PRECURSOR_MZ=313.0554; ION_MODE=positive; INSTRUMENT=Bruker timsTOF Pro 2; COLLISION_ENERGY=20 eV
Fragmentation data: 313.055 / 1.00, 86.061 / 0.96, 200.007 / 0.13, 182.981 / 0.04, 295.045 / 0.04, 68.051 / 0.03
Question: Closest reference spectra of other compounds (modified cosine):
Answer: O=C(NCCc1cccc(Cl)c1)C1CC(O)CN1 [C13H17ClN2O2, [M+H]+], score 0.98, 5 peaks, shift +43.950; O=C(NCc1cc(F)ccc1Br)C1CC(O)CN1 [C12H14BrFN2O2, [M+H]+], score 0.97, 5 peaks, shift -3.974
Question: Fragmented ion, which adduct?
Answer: [M+H]+
Question: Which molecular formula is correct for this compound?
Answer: C13H17BrN2O2
Question: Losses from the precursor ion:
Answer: H2O (water) to 295.045
Question: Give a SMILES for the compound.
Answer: O=C(NCCc1ccc(Br)cc1)C1CC(O)CN1
Question: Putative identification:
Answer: N-[2-(4-bromophenyl)ethyl]-4-hydroxypyrrolidine-2-carboxamide
